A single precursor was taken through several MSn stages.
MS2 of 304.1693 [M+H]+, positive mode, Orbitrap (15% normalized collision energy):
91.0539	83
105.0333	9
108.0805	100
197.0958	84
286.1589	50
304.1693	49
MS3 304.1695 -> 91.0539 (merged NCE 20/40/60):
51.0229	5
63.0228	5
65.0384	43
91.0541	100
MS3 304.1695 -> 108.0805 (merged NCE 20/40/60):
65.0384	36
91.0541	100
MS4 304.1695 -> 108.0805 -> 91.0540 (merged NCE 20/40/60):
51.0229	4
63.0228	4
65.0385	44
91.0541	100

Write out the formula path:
C21H22NO+ -(C14H15NO)-> C7H7+
C21H22NO+ -(C14H12O)-> C7H10N+ -(H3N)-> C7H7+
- What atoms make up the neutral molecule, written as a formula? C21H21NO
- Structure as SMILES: OC(c1ccccc1)C(NCc1ccccc1)c1ccccc1
